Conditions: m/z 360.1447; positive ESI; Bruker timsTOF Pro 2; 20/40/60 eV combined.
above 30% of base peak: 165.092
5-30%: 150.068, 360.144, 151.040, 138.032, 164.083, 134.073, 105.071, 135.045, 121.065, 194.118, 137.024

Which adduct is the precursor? [M+H]+
What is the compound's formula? C19H21NO6
Which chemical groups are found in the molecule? amide; methoxy; benzene ring
What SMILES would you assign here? COc1ccc(CCNC(=O)COc2ccc3c(c2)OCO3)cc1OC
